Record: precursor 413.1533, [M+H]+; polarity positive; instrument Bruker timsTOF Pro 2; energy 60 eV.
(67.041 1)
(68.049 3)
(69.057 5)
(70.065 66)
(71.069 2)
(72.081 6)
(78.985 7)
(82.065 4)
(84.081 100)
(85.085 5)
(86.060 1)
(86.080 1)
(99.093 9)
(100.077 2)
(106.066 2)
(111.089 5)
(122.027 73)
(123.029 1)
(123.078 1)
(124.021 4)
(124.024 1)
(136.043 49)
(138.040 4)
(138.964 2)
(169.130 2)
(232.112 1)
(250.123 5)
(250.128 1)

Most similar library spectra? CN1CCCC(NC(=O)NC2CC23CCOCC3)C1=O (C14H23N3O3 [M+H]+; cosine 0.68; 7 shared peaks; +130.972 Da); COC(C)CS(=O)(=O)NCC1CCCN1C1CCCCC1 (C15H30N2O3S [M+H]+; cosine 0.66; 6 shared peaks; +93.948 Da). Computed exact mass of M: 412.1450. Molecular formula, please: C14H28N4O6S2. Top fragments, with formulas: 250.123 C9H20N3O3S+, 136.043 C4H10NO2S+, 122.027 C3H8NO2S+, 99.093 C5H11N2+, 84.081 C5H10N+, 78.985 CH3O2S+, 72.081 C4H10N+, 70.065 C4H8N+. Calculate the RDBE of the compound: 3. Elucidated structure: CC(NS(C)(=O)=O)C(=O)NC1CC(N(C)C(=O)C(C)(C)NS(C)(=O)=O)C1.
